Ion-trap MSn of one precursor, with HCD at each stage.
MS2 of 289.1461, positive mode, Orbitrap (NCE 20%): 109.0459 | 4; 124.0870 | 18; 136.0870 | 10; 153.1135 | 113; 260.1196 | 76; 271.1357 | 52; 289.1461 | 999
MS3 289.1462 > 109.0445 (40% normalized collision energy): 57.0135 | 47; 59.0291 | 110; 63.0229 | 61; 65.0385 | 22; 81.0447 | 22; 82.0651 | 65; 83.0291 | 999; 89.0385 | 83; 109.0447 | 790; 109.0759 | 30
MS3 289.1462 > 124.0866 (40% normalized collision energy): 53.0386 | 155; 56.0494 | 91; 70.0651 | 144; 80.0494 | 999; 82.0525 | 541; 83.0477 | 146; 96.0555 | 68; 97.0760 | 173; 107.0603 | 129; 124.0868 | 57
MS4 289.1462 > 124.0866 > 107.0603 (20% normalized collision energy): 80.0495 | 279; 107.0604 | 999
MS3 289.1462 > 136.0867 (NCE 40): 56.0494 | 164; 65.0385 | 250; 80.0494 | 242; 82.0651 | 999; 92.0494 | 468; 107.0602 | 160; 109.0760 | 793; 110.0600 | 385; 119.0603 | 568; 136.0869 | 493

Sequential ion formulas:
C15H18FN4O+ -(C8H12N4O)-> C7H6F+
C15H18FN4O+ -(C9H8FNO)-> C6H10N3+ -(H3N)-> C6H7N2+
C15H18FN4O+ -(C8H8FNO)-> C7H10N3+
Q: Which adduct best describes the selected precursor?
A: [M+H]+
Q: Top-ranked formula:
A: C15H17FN4O
Q: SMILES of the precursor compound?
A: N1CCC(c2[nH]ncc2NC(=O)Cc2cccc(F)c2)C1
